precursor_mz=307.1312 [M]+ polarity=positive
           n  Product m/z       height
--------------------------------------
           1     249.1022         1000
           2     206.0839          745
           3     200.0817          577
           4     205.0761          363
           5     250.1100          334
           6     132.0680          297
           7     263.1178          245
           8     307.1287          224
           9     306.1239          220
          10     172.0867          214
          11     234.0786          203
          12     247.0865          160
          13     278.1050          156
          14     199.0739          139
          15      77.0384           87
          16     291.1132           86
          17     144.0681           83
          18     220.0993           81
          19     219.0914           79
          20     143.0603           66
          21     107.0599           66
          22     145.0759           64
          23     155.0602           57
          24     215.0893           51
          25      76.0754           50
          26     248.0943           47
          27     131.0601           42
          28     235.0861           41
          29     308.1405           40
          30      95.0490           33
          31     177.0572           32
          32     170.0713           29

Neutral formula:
C18H17N3O2
Peak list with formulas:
250.1100 C16H14N2O+; 249.1022 C16H13N2O+; 206.0839 C14H10N2+; 205.0761 C14H9N2+; 200.0817 C11H10N3O+
In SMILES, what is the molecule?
COc1ccc(C2Nc3ccccc3NC3=C2C(=O)NC3)cc1
MS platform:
Orbitrap ID-X, MSn scans merged into one pseudo-MS2
Energy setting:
NCE 20/30/40/60 merged
